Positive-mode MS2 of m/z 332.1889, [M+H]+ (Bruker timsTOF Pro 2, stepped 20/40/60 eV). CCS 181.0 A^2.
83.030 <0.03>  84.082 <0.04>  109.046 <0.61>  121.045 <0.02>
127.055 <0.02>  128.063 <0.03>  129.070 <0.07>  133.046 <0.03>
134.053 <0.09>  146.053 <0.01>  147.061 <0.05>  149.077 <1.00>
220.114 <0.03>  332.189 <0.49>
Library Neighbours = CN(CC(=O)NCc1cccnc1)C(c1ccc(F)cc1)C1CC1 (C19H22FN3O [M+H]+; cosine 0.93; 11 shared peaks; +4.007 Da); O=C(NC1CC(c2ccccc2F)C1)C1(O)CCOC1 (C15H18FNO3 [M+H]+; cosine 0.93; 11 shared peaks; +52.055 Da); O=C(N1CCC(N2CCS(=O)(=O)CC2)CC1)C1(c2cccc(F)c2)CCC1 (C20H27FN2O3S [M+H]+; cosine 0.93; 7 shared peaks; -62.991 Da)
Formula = C17H22FN5O
Fragments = 149.077 C10H10F+; 147.061 C10H8F+; 134.053 C9H7F+; 133.046 C9H6F+; 129.070 C10H9+; 109.046 C7H6F+; 84.082 C5H10N+
Smiles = CC(C)c1nnnn1CC(=O)N(C)C(c1ccc(F)cc1)C1CC1
